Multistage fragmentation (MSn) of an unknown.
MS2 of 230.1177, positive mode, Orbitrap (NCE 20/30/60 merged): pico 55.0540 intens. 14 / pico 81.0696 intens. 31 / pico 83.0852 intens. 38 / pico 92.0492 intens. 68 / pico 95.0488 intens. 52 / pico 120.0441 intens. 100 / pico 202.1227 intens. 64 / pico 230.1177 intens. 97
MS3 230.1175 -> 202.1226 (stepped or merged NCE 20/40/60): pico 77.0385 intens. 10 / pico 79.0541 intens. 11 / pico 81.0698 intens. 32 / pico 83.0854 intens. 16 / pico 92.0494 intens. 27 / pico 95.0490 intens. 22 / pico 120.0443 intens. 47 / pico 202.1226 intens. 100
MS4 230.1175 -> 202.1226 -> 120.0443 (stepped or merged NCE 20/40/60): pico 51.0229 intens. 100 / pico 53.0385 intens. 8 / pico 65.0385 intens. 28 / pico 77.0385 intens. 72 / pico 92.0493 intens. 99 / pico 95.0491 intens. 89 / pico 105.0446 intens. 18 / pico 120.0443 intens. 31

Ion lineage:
C14H16NO2+ -(CO)-> C13H16NO+ -(C6H10)-> C7H6NO+
adduct	[M+H-H2O]+
formula	C14H17NO3
smiles	O=C(O)C1CCCCC1C(=O)Nc1ccccc1
